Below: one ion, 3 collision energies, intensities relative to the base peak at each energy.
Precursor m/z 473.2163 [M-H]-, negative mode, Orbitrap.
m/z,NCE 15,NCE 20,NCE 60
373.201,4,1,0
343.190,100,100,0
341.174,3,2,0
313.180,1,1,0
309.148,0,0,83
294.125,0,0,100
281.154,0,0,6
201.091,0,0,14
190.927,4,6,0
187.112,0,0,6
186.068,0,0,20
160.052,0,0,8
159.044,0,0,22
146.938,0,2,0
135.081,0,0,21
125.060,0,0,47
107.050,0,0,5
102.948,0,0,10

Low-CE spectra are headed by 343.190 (C21H27O4-); high-CE spectra are headed by 294.125 (C19H18O3-).
1. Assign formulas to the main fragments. 343.190 C21H27O4-, 309.148 C20H21O3-, 294.125 C19H18O3-, 201.091 C13H13O2-, 186.068 C12H10O2-, 159.044 C10H7O2-, 135.081 C9H11O-, 125.060 C7H9O2-
2. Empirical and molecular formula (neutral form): C26H34O8
3. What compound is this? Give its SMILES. CC1CC2C(C(O)CC3(C)C2CCC3(O)C(=O)COC(=O)CCC(=O)O)C2(C)C=CC(=O)C=C12
4. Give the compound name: Methylprednisolone hemisuccinate
